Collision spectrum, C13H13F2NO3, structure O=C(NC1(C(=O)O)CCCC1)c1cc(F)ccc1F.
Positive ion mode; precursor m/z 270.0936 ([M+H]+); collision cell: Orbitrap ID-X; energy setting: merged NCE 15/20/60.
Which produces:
Big peaks (>30%): 224.0881 [C12H12F2NO+],141.0152 [C7H3F2O+]
Mid-size peaks (5-30%): 270.0936 [C13H14F2NO3+],252.0828 [C13H12F2NO2+]
Small peaks (<5%): 131.0309,111.0245,84.0808 [C5H10N+]
